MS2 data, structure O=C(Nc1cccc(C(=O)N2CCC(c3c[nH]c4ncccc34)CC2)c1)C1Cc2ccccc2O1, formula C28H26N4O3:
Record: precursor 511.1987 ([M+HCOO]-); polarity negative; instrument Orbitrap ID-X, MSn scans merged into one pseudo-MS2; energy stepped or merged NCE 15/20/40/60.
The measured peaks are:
m/e|intensity|assignment
117.0455|0.020|C7H5N2-
119.0499|0.124|C8H7O-
135.0560|0.022|C7H7N2O-
143.0611|0.768|C9H7N2-
161.0716|0.026|C9H9N2O-
171.0924|0.062|C11H11N2-
198.1032|0.033|C12H12N3-
319.1562|1.000|C19H19N4O-
465.1931|0.583|C28H25N4O3-
